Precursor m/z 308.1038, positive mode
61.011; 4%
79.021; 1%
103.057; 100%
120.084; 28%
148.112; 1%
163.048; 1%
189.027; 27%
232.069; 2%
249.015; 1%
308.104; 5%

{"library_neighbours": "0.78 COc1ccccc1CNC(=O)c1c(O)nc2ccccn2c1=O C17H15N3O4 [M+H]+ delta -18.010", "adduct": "[M+H]+", "formula": "C12H16F3N3OS", "smiles": "CC(C)SCCNC(=O)Nc1cc(C(F)(F)F)ccn1", "instrument": "Orbitrap ID-X", "collision_energy": "15% (normalized)"}
